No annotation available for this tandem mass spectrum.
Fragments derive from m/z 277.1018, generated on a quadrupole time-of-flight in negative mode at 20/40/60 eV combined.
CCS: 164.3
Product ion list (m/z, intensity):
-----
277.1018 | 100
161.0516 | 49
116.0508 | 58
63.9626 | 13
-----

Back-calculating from [M-H]-, 277.1018 + 1.0073 yields a neutral mass of 278.1091 Da.
There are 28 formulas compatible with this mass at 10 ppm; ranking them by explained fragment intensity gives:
C14H18N2O2S +0.6 ppm, 100%
C12H12F2N6 -0.3 ppm, 89%
C7H15FN8OS +6.2 ppm, 89%
C14H15FN2O3 +8.7 ppm, 89%
C9H13F3N6O -4.4 ppm, 48%
For C14H18N2O2S, m/z 63.9626 corresponds to O2S-; C12H12F2N6 offers no such fragment.
Preferred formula C14H18N2O2S -- +0.6 ppm, RDBE 7, strongest fragment support.
Main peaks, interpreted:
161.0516 C6H11NO2S-, loss of C8H6N
116.0508 C8H6N-, loss of C6H11NO2S
63.9626 O2S-, loss of C14H17N2
Pieces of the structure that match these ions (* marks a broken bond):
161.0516 *S(=O)(=O)NC1CCCCC1
116.0508 *Cc1ccccc1C#N
Everything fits N#Cc1ccccc1CS(=O)(=O)NC1CCCCC1, a C14H18N2O2S molecule.
